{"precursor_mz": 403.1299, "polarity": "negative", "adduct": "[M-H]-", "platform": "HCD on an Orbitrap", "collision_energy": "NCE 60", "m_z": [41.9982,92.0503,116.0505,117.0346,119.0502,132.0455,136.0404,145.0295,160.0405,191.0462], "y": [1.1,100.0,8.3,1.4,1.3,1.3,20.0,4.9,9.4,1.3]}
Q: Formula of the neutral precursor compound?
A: C23H20N2O5
Q: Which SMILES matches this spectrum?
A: c1cccc(C(=O)NC(Cc2ccc(O)cc2)C(=O)Nc2ccc(C(=O)O)cc2)c1
Q: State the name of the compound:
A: bentiromide
